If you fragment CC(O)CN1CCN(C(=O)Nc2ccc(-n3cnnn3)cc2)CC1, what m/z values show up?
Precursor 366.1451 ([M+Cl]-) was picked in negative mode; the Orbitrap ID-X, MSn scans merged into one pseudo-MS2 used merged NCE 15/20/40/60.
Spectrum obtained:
**MAJOR** 158.036 302.162 330.168 [C15H20N7O2-]
**MODERATE** 41.998 [CNO-] 130.041 [C7H4N3-] 133.041 [C7H5N2O-]
**MINOR** 115.030 [C7H3N2-] 131.025 [C7H3N2O-] 132.057 231.125
